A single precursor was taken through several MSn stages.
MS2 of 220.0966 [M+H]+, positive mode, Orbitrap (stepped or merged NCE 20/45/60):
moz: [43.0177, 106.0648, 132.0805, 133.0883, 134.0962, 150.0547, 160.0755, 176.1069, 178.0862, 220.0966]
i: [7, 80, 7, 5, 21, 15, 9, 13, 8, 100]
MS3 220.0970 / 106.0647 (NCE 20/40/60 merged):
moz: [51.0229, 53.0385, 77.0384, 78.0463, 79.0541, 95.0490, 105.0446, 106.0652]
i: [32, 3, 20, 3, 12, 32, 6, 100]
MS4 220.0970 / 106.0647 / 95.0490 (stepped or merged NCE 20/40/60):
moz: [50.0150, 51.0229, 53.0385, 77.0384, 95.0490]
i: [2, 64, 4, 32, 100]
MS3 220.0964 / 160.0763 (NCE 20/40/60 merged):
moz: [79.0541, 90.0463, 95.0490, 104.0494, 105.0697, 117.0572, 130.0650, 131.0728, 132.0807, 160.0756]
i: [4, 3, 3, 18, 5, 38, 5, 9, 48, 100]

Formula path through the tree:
C12H14NO3+, minus C5H6O3 gives C7H8N+
C12H14NO3+, minus C2H4O2 gives C10H10NO+
{"formula": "C12H13NO3", "smiles": "CC(=O)N1CCCc2cc(C(=O)O)ccc21"}
